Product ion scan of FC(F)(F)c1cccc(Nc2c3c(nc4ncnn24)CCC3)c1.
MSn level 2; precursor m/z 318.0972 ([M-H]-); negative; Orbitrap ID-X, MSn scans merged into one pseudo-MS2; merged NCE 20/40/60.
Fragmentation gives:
S, over 30%: 318.096 [C15H11F3N5-]
M, 5 to 30%: 41.014, 66.009, 130.040 [C7H4N3-], 131.048 [C7H5N3-], 160.037 [C7H5F3N-], 174.078 [C8H8N5-], 185.032
W, up to 5%: 82.028, 107.061, 120.025 [C7H3FN-], 132.056, 145.020, 172.062 [C8H6N5-]
